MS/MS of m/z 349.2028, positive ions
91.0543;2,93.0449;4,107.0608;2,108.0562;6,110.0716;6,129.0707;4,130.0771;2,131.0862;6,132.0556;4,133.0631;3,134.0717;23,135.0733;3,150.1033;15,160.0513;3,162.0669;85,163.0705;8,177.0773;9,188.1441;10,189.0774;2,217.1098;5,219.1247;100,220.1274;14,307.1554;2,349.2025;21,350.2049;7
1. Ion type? [M+H]+
2. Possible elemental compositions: C21H24N4O (+1.5 ppm), C20H29ClN2O (-3.8 ppm), C18H34ClO2P (-8.5 ppm); 35 CHNOPSFCl formulas within 10 ppm
3. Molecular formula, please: C21H24N4O
4. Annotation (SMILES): CCCN(C(=O)c1ccc2nnc(C)n2c1)C1CCc2ccccc2C1
5. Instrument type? Bruker timsTOF Pro 2
6. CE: 40 eV
7. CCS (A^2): 190.0
